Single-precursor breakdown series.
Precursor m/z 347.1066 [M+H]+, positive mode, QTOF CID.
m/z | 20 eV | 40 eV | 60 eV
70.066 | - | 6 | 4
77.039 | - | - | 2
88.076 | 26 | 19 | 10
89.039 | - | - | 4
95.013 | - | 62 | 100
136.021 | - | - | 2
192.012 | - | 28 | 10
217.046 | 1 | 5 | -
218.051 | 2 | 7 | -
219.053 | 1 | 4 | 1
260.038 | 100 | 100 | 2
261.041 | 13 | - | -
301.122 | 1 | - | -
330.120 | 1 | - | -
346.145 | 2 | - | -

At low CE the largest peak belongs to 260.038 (C13H10NO3S+); by high CE, 95.013 (C5H3O2+) is largest.
Q: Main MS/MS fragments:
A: 260.038 C13H10NO3S+; 192.012 C9H6NO2S+; 95.013 C5H3O2+; 88.076 C4H10NO+
Q: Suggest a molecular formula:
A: C17H18N2O4S
Q: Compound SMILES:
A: O=C(Nc1sc2c(c1C(=O)N1CCC(O)C1)CCC2)c1ccco1
Q: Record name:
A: N-{3-[(3R)-3-hydroxypyrrolidine-1-carbonyl]-4H,5H,6H-cyclopenta[b]thiophen-2-yl}furan-2-carboxamide
